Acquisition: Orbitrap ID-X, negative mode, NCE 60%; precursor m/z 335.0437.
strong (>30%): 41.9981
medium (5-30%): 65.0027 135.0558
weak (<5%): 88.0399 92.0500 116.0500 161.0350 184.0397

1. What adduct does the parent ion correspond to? [M-H]-
2. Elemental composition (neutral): C15H13ClN2O5
3. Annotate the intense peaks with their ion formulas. 161.0350 C8H5N2O2-; 135.0558 C7H7N2O-; 65.0027 C4HO-; 41.9981 CNO-
4. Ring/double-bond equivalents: 10
